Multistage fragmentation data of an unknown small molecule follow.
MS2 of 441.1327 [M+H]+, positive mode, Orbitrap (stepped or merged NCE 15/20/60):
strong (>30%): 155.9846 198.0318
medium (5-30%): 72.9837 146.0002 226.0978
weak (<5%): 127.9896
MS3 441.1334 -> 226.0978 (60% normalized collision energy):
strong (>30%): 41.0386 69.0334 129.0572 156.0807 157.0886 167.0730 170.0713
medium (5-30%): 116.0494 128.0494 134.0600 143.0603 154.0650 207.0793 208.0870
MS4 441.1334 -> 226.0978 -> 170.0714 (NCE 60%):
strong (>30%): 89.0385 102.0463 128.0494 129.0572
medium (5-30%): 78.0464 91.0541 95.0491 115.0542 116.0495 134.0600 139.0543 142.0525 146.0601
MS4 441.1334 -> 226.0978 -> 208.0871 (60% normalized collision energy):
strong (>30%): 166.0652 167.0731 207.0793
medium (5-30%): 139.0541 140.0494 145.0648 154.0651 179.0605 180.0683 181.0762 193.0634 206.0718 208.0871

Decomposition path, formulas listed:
C22H22ClN4O4+ -(C9H10ClNO3)-> C13H12N3O+ -(C3H4O)-> C10H8N3+
C22H22ClN4O4+ -(C9H10ClNO3)-> C13H12N3O+ -(H2O)-> C13H10N3+
Q: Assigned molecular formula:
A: C22H21ClN4O4
Q: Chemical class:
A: Organoheterocyclic compounds > Indoles and derivatives > N-alkylindoles
Q: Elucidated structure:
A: CC(C)Oc1ncc(-c2nc(-c3cccc4c3ccn4CCCC(=O)O)no2)cc1Cl
